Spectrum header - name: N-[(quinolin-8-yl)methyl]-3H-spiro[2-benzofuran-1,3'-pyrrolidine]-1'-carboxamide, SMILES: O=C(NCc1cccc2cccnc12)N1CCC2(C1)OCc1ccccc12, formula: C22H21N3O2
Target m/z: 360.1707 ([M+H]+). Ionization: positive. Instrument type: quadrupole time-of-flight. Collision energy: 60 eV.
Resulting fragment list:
{"moz": [91.0546, 115.0546, 129.0702, 131.0861, 141.0577, 142.0657, 158.0970],
 "height": [3, 7, 4, 3, 5, 100, 3],
 "ion": ["C7H7+", "C9H7+", "C10H9+", "C10H11+", "C10H7N+", "C10H8N+", "C11H12N+"]}
CCS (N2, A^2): 190.9
